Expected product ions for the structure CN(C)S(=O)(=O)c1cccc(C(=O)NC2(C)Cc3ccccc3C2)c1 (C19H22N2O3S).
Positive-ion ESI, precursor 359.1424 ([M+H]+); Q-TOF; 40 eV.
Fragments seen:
229.065 = 124
184.007 = 86 [C7H6NO3S+]
131.087 = 999 [C10H11+]
120.045 = 338 [C7H6NO+]
116.063 = 47 [C9H8+]
103.019 = 54 [C7H3O+]
92.051 = 106 [C6H6N+]
91.055 = 181 [C7H7+]
Ion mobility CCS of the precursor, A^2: 188.7
